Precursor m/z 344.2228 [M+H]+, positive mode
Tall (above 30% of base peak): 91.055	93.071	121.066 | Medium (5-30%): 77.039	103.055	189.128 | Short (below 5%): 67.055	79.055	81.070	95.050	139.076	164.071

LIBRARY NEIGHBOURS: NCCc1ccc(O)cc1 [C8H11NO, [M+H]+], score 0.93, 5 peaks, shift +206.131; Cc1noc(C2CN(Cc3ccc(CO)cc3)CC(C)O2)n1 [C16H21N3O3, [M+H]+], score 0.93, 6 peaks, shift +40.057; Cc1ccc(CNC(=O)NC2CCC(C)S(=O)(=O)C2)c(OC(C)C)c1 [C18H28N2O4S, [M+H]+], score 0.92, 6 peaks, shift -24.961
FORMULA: C21H29NO3
FRAGMENTS: 189.128 C13H17O+, 121.066 C8H9O+, 103.055 C8H7+, 93.071 C7H9+, 91.055 C7H7+, 77.039 C6H5+
DIAGNOSTIC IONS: 91.055 = benzyl/tropylium; 77.039 = phenyl
NAME: N-{2-[4-(cyclopentyloxy)phenyl]ethyl}-6-oxaspiro[2.5]octane-1-carboxamide
SMILES: C1CCCC1Oc1ccc(CCNC(=O)C2CC23CCOCC3)cc1
INSTRUMENT: Bruker timsTOF Pro 2
COLLISION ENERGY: 40 eV
CCS: 187.1
